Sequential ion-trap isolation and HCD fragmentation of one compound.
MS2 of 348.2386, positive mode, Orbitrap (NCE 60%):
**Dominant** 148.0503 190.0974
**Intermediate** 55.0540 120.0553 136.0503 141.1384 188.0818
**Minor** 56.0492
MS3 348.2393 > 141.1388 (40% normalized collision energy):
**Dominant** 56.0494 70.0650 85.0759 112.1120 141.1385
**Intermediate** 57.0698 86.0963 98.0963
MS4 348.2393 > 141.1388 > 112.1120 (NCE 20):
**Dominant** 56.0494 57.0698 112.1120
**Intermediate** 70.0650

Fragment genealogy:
C18H30N5O2+ -(C10H13N3O2)-> C8H17N2+ -(CH3N)-> C7H14N+
1. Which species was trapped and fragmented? [M+H]+
2. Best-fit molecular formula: C18H29N5O2
3. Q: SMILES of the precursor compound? CC(C)(O)CN1CCN(C(=O)Nc2cccnc2N2CCCC2)CC1
